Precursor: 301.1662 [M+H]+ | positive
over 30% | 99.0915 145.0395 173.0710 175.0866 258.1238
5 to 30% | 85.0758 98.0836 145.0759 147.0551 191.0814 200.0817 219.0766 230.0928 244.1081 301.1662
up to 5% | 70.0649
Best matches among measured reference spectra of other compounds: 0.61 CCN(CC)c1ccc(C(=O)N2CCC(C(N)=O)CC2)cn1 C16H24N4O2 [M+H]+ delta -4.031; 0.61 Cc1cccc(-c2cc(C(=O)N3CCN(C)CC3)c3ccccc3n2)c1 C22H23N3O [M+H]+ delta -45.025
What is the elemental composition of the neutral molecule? C16H20N4O2
Which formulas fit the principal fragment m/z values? 258.1238 C14H16N3O2+, 175.0866 C10H11N2O+, 173.0710 C10H9N2O+, 145.0395 C8H5N2O+, 99.0915 C5H11N2+
Any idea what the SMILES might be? CCn1c(=O)c(C(=O)N2CCN(C)CC2)nc2ccccc21
Proposed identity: 1-ETHYL-3-(4-METHYLPIPERAZINE-1-CARBONYL)-1,2-DIHYDROQUINOXALIN-2-ONE
Which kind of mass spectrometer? Orbitrap ID-X
CE: NCE 45%
